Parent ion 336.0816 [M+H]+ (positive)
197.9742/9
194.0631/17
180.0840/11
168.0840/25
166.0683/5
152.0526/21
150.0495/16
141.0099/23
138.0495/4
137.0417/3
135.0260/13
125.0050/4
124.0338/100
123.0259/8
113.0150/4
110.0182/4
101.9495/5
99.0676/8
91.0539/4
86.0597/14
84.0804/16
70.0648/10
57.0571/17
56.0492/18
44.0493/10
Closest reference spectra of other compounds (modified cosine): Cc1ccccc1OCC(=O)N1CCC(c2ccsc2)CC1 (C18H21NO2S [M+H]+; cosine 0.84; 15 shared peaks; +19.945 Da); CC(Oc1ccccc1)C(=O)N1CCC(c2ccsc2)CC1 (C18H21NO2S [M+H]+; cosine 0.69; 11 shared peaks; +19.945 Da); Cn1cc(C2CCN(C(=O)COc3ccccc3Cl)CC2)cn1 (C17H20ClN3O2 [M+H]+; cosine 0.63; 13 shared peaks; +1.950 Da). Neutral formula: C17H18ClNO2S. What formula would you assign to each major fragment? 194.0631 C10H12NOS+, 168.0840 C9H14NS+, 152.0526 C8H10NS+, 150.0495 C9H10S+, 141.0099 C7H6ClO+, 124.0338 C7H8S+, 57.0571 C3H7N+, 56.0492 C3H6N+. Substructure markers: 84.0804 = tetrahydropyridinium (piperidine type). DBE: 9. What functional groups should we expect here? amide; benzene ring; piperidine; thiophene; aryl chloride. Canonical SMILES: O=C(COc1ccc(Cl)cc1)N1CCC(c2ccsc2)CC1. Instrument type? Orbitrap ID-X. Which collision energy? NCE 45%.
